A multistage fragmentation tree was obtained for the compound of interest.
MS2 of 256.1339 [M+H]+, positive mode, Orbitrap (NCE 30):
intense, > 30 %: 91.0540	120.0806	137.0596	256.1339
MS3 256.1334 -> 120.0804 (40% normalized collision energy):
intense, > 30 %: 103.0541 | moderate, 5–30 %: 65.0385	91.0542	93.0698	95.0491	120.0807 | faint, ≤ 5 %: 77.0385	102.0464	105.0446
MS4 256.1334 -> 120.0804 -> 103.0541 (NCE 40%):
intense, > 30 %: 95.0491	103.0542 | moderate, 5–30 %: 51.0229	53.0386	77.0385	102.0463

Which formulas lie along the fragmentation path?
C16H18NO2+ -(C8H8O2)-> C8H10N+ -(H3N)-> C8H7+
Formula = C16H17NO2
Class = Benzazepines
Smiles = Oc1cc2c(cc1O)C(c1ccccc1)CNCC2
